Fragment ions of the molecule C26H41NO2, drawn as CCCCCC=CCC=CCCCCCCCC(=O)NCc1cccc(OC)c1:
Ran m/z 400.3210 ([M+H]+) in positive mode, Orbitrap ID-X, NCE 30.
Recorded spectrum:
69.0695	3	C5H9+
81.0695	2	C6H9+
95.0851	3	C7H11+
121.0644	100	C8H9O+
136.0753	2	C8H10NO+
138.0910	6	C8H12NO+
400.3210	2	C26H42NO2+
